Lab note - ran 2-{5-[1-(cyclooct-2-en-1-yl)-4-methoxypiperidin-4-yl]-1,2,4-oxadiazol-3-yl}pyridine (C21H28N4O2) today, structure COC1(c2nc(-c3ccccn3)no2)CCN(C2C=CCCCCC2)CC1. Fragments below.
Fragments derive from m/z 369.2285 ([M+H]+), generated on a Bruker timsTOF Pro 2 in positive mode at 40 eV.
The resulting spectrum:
peak_mz	229.109	222.186	200.083	172.088	114.092	112.076	110.061	109.102	85.065	81.070	67.055
relative abundance	100	8	49	56	33	7	13	45	42	11	7
Ion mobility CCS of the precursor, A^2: 188.0
